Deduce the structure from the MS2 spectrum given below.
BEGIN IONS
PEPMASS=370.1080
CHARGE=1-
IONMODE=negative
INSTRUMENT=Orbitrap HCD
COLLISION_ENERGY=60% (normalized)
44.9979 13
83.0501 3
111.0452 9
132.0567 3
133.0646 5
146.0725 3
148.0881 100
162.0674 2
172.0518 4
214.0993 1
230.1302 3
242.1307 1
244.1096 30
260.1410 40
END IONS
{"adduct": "[M+HCOO]-", "precursor_ion": "C15H20N3O6S-", "formula": "C14H19N3O4S", "groups": "amide; aniline nitrogen; sulfonamide; benzene ring", "smiles": "C1CC(C(=O)Nc2ccc3c(c2)N(C)S(=O)(=O)N3C)CCO1"}
